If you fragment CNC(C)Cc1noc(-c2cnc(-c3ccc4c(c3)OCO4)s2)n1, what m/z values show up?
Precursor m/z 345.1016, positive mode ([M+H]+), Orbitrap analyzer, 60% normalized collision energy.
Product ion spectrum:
[42.034] 2
[56.049] 5
[58.065] 65
[97.076] 11
[147.031] 32
[148.022] 2
[174.001] 4
[204.012] 100
[206.027] 3
[232.007] 5
